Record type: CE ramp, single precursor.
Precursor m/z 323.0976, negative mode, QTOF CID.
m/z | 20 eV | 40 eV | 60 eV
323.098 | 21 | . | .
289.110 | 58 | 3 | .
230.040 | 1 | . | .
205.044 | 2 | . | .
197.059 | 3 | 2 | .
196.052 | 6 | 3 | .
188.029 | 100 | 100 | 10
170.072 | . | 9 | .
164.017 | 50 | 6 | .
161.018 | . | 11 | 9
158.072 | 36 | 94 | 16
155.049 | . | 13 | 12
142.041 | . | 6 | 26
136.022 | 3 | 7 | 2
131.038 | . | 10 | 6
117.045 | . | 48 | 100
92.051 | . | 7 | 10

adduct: [M-H]-
fragments: 188.029 C9H6N3S-; 164.017 C8H6NOS-; 158.072 C9H8N3-; 142.041 C8H4N3-
formula: C17H16N4OS
smiles: N(C(=O)CSCc1nc(N)c2ccccc2n1)c1ccccc1
